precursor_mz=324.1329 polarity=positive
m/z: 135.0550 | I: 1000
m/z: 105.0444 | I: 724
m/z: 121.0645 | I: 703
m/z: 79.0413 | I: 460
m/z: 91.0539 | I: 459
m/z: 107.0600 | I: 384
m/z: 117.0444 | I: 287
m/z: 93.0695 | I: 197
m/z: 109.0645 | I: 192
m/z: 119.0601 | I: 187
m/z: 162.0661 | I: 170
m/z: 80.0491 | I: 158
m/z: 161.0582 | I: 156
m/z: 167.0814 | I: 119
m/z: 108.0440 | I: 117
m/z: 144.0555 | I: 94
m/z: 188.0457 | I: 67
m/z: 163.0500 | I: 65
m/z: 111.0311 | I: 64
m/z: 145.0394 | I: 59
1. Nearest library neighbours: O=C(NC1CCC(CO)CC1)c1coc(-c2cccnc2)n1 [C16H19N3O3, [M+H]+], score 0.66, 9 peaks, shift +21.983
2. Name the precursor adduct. [M+H]+
3. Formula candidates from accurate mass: C13H26ClN3S2 (-0.1 ppm), C18H20ClF2N (+1.2 ppm), C14H21F3NO2P (-1.8 ppm), C18H17N3O3 (-4.2 ppm); 21 CHNOPSFCl formulas within 5 ppm
4. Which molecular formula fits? C18H17N3O3
5. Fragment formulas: 121.0645 C8H9O+, 117.0444 C7H5N2+, 93.0695 C7H9+, 91.0539 C7H7+, 79.0413 C5H5N+
6. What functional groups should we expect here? amide, methoxy, benzene ring, pyridine
7. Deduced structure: c1(-c2cc(NC(=O)CCc3ccccc3OC)on2)cccnc1
8. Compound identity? 3-(2-METHOXYPHENYL)-N-[3-(PYRIDIN-3-YL)-1,2-OXAZOL-5-YL]PROPANAMIDE
9. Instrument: Orbitrap ID-X
10. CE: 60% (normalized)
